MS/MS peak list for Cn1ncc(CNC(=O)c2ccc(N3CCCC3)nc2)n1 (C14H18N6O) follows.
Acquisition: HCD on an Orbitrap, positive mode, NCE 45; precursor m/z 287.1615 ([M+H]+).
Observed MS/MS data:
{"MZ": [70.065,81.044,84.080,96.055,109.039,109.076,127.050,133.039,136.087,152.082,173.071,175.087,178.097,179.129,196.088,287.162],
 "intensity": [9,5,3,4,100,6,6,6,12,5,4,84,27,4,3,7]}
